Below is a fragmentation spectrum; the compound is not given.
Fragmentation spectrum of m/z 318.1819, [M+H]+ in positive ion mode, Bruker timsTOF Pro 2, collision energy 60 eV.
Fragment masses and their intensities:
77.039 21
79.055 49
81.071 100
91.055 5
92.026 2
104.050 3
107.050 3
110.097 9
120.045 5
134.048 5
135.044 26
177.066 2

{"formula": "C17H23N3O3", "smiles": "n1nc(-c2ccccc2OC)oc1CNC1CCCCC1OC", "name": "(1R,2R)-2-methoxy-N-{[5-(2-methoxyphenyl)-1,3,4-oxadiazol-2-yl]methyl}cyclohexan-1-amine"}
